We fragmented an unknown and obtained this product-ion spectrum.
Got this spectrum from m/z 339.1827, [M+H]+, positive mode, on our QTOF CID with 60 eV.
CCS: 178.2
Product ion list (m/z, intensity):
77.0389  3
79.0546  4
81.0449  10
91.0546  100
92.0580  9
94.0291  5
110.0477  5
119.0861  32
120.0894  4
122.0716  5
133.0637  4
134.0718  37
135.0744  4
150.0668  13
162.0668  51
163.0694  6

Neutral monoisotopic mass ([M+H]+): 339.1827 - 1.0073 = 338.1754 Da
Formula: C19H22N4O2, +3.4 ppm, RDBE 11 (one of 37 candidates at 10 ppm).
Assigned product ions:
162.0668 C8H8N3O+, loss of C11H15NO
150.0668 C7H8N3O+, loss of C12H15NO
134.0718 C7H8N3+, loss of C12H15NO2
119.0861 C9H11+, loss of C10H12N4O2
81.0449 C4H5N2+, loss of C15H18N2O2
The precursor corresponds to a C19H22N4O2 species with structure CC(C)(CC(=O)NCCc1nnc(-c2ccco2)[nH]1)c1ccccc1.
